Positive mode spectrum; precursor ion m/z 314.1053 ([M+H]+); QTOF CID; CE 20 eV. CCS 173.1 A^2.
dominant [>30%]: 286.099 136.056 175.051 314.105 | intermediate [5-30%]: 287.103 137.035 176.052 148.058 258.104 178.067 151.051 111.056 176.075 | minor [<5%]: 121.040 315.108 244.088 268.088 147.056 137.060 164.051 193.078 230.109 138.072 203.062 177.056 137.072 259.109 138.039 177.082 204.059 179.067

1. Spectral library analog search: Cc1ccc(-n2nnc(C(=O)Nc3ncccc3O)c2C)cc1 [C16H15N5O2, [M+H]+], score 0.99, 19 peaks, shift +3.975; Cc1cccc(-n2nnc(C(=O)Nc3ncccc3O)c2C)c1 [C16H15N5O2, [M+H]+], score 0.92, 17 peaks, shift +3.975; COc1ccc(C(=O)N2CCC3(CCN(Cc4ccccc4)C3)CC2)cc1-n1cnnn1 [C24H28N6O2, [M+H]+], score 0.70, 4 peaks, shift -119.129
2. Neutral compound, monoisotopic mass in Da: 313.0975
3. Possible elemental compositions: C15H12FN5O2 (+1.7 ppm), C11H17F2NO7 (+2.3 ppm), C15H15N5OS (-5.5 ppm), C10H10F3N9 (-9.9 ppm); 45 CHNOPSFCl formulas within 10 ppm
4. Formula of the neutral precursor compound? C15H12FN5O2
5. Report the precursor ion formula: C15H13FN5O2+
6. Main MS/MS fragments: 137.035 C6H5N2O2+
7. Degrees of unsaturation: 12
8. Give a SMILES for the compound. Cc1c(C(=O)Nc2ncccc2O)nnn1-c1ccc(F)cc1
